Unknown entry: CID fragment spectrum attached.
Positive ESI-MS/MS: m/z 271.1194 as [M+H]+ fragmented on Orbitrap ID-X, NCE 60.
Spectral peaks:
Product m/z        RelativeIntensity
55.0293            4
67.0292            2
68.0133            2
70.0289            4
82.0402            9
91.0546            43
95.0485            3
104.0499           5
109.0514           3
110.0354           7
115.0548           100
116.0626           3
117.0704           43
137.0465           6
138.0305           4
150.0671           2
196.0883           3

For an [M+H]+ ion, the uncharged species has mass 271.1194 - 1.0073 = 270.1121 Da.
Only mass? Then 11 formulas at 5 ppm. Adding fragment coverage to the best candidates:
C14H14N4O2 +1.7 ppm, 100%
C11H15FN4O3 -2.6 ppm, 99%
C12H19N2O3P -4.5 ppm, 85%
C9H15ClN8 +4.8 ppm, 89%
C14H14N4O2 explains the most fragment signal, so it is taken as the formula (+1.7 ppm, 10 rings plus double bonds).
Explaining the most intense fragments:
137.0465 C5H5N4O+, loss of C9H10O
117.0704 C9H9+, loss of C5H6N4O2
115.0548 C9H7+, loss of C5H8N4O2
110.0354 C4H4N3O+, loss of C10H11NO
91.0546 C7H7+, loss of C7H8N4O2
Fragment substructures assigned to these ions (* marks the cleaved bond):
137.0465 *NC(=O)c1cnc(N*)nc1
117.0704 *C1(c2ccccc2)CC1
115.0548 *C1(c2ccccc2)CC1
Structure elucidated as O=C(NO)c1cnc(NC2(c3ccccc3)CC2)nc1; its formula is C14H14N4O2.
